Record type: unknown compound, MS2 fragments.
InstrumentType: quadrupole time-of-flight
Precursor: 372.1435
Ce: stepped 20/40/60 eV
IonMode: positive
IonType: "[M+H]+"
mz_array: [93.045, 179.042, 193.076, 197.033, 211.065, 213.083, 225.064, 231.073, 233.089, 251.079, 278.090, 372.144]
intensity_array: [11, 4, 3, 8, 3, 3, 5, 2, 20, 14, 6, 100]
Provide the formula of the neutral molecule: C19H16F3N5
Record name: 5-(4-{[1,2,4]triazolo[4,3-a]pyridin-3-yl}piperidin-1-yl)-2-(trifluoromethyl)benzonitrile
Candidate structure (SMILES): c1ccn2c(C3CCN(c4ccc(C(F)(F)F)c(C#N)c4)CC3)nnc2c1
